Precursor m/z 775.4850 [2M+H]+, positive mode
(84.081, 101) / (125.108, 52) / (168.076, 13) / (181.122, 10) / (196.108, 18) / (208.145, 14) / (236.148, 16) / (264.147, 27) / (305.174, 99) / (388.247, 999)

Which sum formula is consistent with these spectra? C19H29N7O2
Assign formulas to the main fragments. 388.247 C19H30N7O2+, 125.108 C7H13N2+, 84.081 C5H10N+
Compound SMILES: C1CC(n2nnc(C(=O)NC(C)c3nc(C4CCCCC4)no3)c2C)CCN1
Instrument: Bruker timsTOF Pro 2
Collision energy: 40 eV
Collision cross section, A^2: 287.5
